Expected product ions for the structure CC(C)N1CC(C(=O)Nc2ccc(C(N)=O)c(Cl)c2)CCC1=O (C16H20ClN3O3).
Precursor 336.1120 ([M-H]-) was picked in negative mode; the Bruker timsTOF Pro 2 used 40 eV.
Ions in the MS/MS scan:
+++, >30%	112.077 [C6H10NO-]; 169.018 [C7H6ClN2O-]; 336.114 [C16H19ClN3O3-]
++, 5-30%	133.041 [C7H5N2O-]; 154.088 [C8H12NO2-]; 223.028 [C10H8ClN2O2-]; 294.065 [C13H13ClN3O3-]
+, <5%	69.035 [C4H5O-]
Collision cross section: 185.9
